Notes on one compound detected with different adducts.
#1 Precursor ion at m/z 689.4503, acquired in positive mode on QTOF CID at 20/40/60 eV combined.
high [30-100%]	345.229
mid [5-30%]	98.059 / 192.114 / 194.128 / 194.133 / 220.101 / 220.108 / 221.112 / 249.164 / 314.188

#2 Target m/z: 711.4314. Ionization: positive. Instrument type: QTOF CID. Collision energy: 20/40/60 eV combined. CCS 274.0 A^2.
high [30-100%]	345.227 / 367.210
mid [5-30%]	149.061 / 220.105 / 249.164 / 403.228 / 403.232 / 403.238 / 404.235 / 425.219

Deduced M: 344.2215 from 689.4503 as [2M+H]+; 344.2211 from 711.4314 as [2M+Na]+.
Formula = C19H28N4O2
Fragments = from the [2M+H]+ precursor, 345.229 C19H29N4O2+, 314.188 C18H24N3O2+, 220.108 C11H14N3O2+, 194.128 C10H16N3O+, 98.059 C5H8NO+
Smiles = Cc1c(C2C(C(=O)NCCC3=CCCCC3)CC(=O)N2C)cnn1C
